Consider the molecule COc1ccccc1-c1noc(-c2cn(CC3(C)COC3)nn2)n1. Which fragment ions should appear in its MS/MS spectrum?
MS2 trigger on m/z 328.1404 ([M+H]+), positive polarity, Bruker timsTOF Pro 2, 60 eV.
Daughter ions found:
77.0389 100 C6H5+
94.0657 55
134.0483 48 C5H4N5+
91.0547 38 C7H7+
170.0728 30
93.0344 22 C6H5O+
80.0498 20
120.0453 19
92.0500 18
91.0426 17
92.0262 15
90.0345 13
82.0654 13
129.0446 13 C8H5N2+
119.0370 12
119.0606 12 C7H7N2+
